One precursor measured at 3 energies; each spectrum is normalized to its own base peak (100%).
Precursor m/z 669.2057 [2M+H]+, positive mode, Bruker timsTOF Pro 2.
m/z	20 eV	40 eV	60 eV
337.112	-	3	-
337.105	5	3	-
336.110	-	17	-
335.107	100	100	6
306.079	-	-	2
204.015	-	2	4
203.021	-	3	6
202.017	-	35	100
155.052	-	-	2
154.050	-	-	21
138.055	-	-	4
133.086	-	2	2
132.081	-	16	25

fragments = 202.017 C7H8NO4S+, 132.081 C9H10N+
formula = C16H18N2O4S
smiles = CCn1cc(S(=O)(=O)N2CCc3ccccc3C2)cc1C(=O)O
name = 1-ethyl-4-(1,2,3,4-tetrahydroisoquinoline-2-sulfonyl)-1H-pyrrole-2-carboxylic acid
